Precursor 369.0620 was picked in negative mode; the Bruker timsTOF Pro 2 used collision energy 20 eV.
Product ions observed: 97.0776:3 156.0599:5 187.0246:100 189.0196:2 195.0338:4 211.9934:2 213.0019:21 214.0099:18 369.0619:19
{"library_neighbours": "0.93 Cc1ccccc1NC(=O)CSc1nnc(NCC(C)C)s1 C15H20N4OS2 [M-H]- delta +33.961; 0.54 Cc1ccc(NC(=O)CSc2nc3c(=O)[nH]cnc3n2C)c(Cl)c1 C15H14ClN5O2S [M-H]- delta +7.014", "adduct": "[M-H]-", "candidate_formulas": "C15H19ClN4OS2 (+1.1 ppm), C8H16ClF4N6O2P (-1.1 ppm), C14H15ClN4O6 (+3.4 ppm), C9H20F2N2O7S2 (+3.5 ppm), C23H12ClFN2 (+5.3 ppm); 166 CHNOPSFCl formulas within 10 ppm", "formula": "C15H19ClN4OS2", "smiles": "c1cc(NC(=O)CSc2nnc(NCC(C)C)s2)c(Cl)cc1C"}
